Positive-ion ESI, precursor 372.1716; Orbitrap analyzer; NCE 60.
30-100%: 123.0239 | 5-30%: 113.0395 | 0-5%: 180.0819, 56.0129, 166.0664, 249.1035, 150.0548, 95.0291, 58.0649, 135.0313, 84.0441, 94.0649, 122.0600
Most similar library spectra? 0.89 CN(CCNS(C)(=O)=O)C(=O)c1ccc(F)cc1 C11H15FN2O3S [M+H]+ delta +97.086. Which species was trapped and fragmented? [M+H]+. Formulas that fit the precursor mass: C20H22FN3O3 (-0.5 ppm), C11H25N5O9 (-2.4 ppm), C15H25N5O4S (+4.3 ppm); 38 CHNOPSFCl formulas within 5 ppm. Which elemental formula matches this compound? C20H22FN3O3. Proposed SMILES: COc1ccccc1NC(=O)N1CCCN(C(=O)c2cccc(F)c2)CC1.
